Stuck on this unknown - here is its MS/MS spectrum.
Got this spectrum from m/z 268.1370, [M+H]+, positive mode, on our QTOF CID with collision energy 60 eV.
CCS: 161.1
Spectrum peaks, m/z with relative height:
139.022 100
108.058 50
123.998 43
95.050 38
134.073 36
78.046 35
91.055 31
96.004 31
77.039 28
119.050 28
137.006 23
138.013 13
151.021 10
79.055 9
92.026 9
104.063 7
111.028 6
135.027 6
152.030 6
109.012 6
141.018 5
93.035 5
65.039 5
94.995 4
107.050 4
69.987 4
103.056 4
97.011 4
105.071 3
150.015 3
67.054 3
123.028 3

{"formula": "C14H21NO2S", "smiles": "COc1ccc(SC(C)C(=O)NC(C)(C)C)cc1"}
